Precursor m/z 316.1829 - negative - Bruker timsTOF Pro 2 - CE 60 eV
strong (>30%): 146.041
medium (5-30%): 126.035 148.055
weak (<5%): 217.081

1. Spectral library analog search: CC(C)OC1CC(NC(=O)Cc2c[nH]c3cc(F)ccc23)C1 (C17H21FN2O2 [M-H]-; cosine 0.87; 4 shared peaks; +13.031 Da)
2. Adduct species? [M-H]-
3. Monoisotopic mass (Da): 317.1903
4. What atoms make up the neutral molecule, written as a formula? C18H24FN3O
5. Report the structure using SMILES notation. CC(C)N1CCC(NC(=O)Cc2c[nH]c3cc(F)ccc23)CC1
